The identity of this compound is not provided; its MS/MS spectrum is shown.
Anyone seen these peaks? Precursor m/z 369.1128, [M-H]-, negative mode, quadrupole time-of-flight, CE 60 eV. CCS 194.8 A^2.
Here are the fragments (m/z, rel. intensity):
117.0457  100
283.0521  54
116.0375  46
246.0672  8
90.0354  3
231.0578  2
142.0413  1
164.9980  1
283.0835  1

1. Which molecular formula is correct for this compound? C19H19ClN4O2
2. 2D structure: O=C(Nc1ccc(CN2CCOCC2)c(Cl)c1)c1cccc2cn[nH]c12
